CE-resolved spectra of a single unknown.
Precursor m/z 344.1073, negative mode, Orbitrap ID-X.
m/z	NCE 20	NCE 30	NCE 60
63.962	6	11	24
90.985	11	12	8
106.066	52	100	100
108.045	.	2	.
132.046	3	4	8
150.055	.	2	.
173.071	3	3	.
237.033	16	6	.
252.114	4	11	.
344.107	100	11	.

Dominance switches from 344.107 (C17H18N3O3S-) to 106.066 (C7H8N-) across the collision energy range.
Adduct: [M-H]-
Fragments: 252.114 C15H14N3O-; 237.033 C10H9N2O3S-; 106.066 C7H8N-; 90.985 C2H3O2S-; 63.962 O2S-
Formula: C17H19N3O3S
Smiles: c1cc(CC(=O)Nc2cccc(N3CCCS3(=O)=O)c2)cnc1C
